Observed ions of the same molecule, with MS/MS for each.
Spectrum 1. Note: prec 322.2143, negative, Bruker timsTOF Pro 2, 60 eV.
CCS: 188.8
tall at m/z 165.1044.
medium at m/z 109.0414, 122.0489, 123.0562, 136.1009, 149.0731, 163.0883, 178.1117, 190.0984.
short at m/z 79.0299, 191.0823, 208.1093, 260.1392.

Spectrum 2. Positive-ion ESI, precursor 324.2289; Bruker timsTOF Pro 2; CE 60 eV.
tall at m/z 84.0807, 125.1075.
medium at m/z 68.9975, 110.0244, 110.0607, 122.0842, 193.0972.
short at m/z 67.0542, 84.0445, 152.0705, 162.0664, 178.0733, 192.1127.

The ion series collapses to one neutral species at 323.2216 from 322.2143 as [M-H]-; 323.2216 from 324.2289 as [M+H]+.
formula: C17H29N3O3
fragments: from the [M+H]+ precursor, 193.0972 C10H13N2O2+; 125.1075 C7H13N2+; 122.0842 C7H10N2+; 110.0607 C6H8NO+; 84.0807 C5H10N+
smiles: CCC(CC)C(O)CNC(=O)c1c(C)nc(C(C)(C)C)[nH]c1=O
